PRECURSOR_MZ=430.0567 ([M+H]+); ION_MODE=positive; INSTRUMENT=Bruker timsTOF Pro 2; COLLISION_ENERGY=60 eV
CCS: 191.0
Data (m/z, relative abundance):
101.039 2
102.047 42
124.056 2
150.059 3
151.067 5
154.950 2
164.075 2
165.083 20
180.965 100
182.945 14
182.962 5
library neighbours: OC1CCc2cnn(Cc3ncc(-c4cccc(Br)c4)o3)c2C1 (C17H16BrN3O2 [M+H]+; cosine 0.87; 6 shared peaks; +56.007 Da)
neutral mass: 429.0488
formula: C20H17BrFN3O2
precursor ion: C20H18BrFN3O2+
smiles: CN1C(=O)CCN(Cc2ncc(-c3ccccc3Br)o2)c2ccc(F)cc21
